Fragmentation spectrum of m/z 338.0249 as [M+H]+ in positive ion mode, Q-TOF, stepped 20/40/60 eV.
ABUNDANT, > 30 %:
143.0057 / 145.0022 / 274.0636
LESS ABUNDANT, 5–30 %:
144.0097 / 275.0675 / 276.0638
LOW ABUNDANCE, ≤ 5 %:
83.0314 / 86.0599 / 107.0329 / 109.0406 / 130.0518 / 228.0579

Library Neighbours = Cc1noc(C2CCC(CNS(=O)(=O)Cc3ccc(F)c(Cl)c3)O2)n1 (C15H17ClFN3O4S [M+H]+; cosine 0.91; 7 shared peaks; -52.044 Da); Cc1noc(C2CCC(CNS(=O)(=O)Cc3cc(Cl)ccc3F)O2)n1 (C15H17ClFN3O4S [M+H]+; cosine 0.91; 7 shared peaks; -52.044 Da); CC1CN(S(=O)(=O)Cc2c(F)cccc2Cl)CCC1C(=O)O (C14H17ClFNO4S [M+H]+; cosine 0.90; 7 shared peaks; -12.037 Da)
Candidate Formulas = C9H11ClF3NO7 (0.0 ppm), C12H13ClFNO5S (-3.2 ppm), C11H10F2NO7P (+3.9 ppm), C15H13Cl2N3S (-9.2 ppm); 101 CHNOPSFCl formulas within 10 ppm
Formula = C12H13ClFNO5S
Smiles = O=C(O)C1COCCN1S(=O)(=O)Cc1c(F)cccc1Cl
